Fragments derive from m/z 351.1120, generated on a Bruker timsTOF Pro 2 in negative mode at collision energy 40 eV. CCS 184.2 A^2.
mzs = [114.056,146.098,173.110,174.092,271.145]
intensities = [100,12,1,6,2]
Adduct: [M+Cl]-
Formula: C17H20N2O4
Fragments: 174.092 C11H12NO-, 146.098 C10H12N-, 114.056 C5H8NO2-
Smiles: Cc1ccc(N2CCC(C(=O)N3CCC(C(=O)O)C3)C2=O)cc1
